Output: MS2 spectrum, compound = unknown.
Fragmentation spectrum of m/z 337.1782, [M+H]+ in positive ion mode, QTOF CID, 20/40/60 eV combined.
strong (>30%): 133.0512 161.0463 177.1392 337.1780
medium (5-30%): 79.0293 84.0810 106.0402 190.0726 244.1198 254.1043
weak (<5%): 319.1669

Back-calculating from [M+H]+, 337.1782 - 1.0073 yields a neutral mass of 336.1709 Da.
My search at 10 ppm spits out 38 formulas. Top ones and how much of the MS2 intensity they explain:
C15H21FN6O2 -0.2 ppm, 97%
C18H20N6O +3.2 ppm, 100%
C15H24N6OS -6.9 ppm, 97%
Consensus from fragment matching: C18H20N6O (+3.2 ppm error, RDBE 12).
Annotated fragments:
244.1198 C12H14N5O+, loss of C6H7N
177.1392 C11H17N2+, loss of C7H4N4O
161.0463 C7H5N4O+, loss of C11H16N2
133.0512 C6H5N4+, loss of C12H16N2O
84.0810 C5H10N+, loss of C13H11N5O; tetrahydropyridinium (piperidine type)
Fragment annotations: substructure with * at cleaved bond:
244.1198 *C1CCN(C(=O)Cc2nc3ncccn3n2)CC1
177.1392 *N1CCC(Nc2ccccc2)CC1
161.0463 *C(=O)Cc1nc2ncccn2n1
133.0512 *Cc1nc2ncccn2n1
The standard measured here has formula C18H20N6O and structure n12cccnc1nc(CC(=O)N1CCC(Nc3ccccc3)CC1)n2.
